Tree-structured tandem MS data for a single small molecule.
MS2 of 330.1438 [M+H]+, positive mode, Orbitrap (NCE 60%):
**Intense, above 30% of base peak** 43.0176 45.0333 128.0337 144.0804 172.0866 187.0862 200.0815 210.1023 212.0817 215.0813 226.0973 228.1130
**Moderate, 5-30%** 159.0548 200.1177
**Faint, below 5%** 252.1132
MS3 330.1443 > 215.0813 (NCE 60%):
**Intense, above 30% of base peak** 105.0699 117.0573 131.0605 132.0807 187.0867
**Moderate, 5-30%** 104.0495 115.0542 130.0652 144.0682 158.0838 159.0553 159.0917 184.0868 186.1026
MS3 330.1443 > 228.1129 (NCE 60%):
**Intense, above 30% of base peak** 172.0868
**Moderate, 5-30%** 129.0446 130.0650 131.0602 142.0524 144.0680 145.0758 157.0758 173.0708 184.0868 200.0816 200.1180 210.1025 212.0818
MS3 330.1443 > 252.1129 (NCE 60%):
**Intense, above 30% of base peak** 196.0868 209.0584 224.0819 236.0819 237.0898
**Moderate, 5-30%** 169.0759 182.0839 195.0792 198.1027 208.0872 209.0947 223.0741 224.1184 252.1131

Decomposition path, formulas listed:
C17H20N3O4+ -(C5H9NO2)-> C12H11N2O2+
C17H20N3O4+ -(C4H6O3)-> C13H14N3O+
C17H20N3O4+ -(C2H6O3)-> C15H14N3O+
Q: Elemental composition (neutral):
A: C17H19N3O4
Q: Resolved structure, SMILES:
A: COCC(=O)N1CCCc2ccc(NC(=O)c3cc(C)on3)cc21
